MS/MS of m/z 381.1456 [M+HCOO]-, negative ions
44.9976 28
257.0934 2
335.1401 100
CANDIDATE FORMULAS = C20H20N2O3 (0.0 ppm), C7H23Cl2FN10 (+1.7 ppm), C13H26ClN4O2P (-2.4 ppm), C14H26Cl2N4O (-2.9 ppm), C8H23F2N6O4P (-3.7 ppm); 27 CHNOPSFCl formulas within 5 ppm
FORMULA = C20H20N2O3
FRAGMENTS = 335.1401 C20H19N2O3-
NEUTRAL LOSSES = CH2O2 (formic acid from the adduct) to 335.1401
RDBE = 12
SMILES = Cc1cccc(NC(=O)CN2C(=O)C3C4C=CC(C5CC45)C3C2=O)c1
INSTRUMENT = Orbitrap ID-X
COLLISION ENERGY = NCE 20
